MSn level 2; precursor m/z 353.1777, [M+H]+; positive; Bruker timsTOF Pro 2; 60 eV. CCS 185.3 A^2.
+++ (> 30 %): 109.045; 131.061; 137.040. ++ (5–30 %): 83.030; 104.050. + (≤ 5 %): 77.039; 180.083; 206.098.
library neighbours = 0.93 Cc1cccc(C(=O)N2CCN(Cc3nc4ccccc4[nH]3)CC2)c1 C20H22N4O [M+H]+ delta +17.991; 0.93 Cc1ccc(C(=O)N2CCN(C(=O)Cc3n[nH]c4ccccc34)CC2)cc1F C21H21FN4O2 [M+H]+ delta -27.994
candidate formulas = C20H21FN4O (+1.4 ppm), C17H27F3O2S (+5.8 ppm), C14H26ClFN4O3 (+7.6 ppm), C10H25N8O4P (-9.1 ppm); 52 CHNOPSFCl formulas within 10 ppm
formula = C20H21FN4O
diagnostic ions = 109.045 = fluorobenzyl
smiles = Cc1cc(F)cc(C(=O)N2CCN(Cc3nc4ccccc4[nH]3)CC2)c1
name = 2-{[4-(3-fluoro-5-methylbenzoyl)piperazin-1-yl]methyl}-1H-1,3-benzodiazole
